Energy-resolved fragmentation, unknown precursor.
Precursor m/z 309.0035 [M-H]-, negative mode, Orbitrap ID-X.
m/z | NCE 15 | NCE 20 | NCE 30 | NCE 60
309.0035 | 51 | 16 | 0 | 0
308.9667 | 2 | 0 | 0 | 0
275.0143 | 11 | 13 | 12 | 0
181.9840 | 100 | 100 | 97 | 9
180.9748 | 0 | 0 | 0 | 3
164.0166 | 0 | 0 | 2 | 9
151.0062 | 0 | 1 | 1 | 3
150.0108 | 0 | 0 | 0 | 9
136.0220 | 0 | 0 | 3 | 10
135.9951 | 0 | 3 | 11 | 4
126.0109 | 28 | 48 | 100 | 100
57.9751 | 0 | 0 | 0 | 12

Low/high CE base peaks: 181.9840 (C8H5ClNS-) / 126.0109 (C6H5ClN-).
Question: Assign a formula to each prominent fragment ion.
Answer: 181.9840 C8H5ClNS-; 126.0109 C6H5ClN-; 57.9751 CNS-
Question: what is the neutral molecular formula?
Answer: C14H12Cl2N2S
Question: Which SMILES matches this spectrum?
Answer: c1cc(Cl)ccc1NC(=S)NCc1cccc(Cl)c1
Question: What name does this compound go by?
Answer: N-(3-chlorobenzyl)-N'-(4-chlorophenyl)thiourea
